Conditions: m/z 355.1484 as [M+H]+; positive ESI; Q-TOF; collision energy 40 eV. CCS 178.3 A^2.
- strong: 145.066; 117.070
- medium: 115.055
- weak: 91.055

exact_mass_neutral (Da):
354.1402
Which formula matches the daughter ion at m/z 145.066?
C10H9O+
List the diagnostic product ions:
91.055 = benzyl/tropylium
Which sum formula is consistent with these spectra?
C20H22N2O2S
Count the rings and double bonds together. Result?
11
Functional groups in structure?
amide, benzene ring, thiophene
Title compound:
1-(2,3-dihydro-1H-indene-4-carbonyl)-4-(thiophene-2-carbonyl)-1,4-diazepane
Structure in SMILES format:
O=C(c1cccs1)N1CCCN(C(=O)c2cccc3c2CCC3)CC1
